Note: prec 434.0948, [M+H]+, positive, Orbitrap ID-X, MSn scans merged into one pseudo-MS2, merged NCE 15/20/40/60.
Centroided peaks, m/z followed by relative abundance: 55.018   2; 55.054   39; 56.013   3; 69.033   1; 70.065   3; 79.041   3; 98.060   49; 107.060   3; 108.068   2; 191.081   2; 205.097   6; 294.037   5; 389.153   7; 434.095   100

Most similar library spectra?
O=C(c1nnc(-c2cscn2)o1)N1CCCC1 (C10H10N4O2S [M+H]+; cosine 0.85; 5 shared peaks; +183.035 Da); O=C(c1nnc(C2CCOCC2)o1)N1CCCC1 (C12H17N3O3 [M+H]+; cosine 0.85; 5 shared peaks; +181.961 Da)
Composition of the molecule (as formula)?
C18H19N5O4S2
Parent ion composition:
C18H20N5O4S2+
Main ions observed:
98.060 C5H8NO+, 56.013 C2H2NO+, 55.054 C4H7+
Structure, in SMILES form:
Cc1sc(-c2nnc(C(=O)N3CCCC3)o2)cc1S(=O)(=O)NCc1cccnc1
Name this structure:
2-METHYL-N-[(PYRIDIN-3-YL)METHYL]-5-[5-(PYRROLIDINE-1-CARBONYL)-1,3,4-OXADIAZOL-2-YL]THIOPHENE-3-SULFONAMIDE
